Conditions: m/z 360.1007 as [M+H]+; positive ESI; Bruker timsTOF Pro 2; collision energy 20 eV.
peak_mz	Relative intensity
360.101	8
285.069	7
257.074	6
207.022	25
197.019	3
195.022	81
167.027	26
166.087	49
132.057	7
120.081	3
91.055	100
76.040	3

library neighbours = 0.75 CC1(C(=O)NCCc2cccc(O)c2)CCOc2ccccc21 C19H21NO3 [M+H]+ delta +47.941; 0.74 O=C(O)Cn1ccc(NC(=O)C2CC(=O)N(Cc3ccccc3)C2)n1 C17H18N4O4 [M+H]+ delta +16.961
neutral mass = 359.0924
formula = C19H18ClNO4
fragments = 285.069 C17H14ClO2+; 195.022 C10H8ClO2+; 167.027 C9H8ClO+; 166.087 C9H12NO2+; 91.055 C7H7+
smiles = O=C(O)CN(Cc1ccccc1)C(=O)C1COc2ccc(Cl)cc2C1
